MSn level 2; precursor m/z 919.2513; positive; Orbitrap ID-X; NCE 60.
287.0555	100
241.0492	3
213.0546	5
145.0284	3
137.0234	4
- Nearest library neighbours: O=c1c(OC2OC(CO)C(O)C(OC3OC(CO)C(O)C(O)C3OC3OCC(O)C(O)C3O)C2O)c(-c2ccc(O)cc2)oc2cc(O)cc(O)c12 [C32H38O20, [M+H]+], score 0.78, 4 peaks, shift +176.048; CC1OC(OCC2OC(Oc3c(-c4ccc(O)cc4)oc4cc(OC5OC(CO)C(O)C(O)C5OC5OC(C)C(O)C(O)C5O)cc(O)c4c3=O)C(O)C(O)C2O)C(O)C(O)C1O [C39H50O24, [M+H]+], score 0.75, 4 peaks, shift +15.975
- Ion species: [M]+
- Deduce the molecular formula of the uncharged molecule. C42H47O23+
- Parent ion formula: C42H47O23+
- Give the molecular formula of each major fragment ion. 287.0555 C15H11O6+; 213.0546 C13H9O3+
- State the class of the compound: Flavonoids / Flavonoid glycosides
- From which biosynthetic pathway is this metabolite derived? Shikimates and Phenylpropanoids; Flavonoids
- Name: Cyanidin 3-xylosyl(feruloylglucosyl)galactoside
- Predicted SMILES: COc1cc(C=CC(=O)OCC2OC(OCC3OC(Oc4cc5c(O)cc(O)cc5[o+]c4-c4ccc(O)c(O)c4)C(OC4OCC(O)C(O)C4O)C(O)C3O)C(O)C(O)C2O)ccc1O
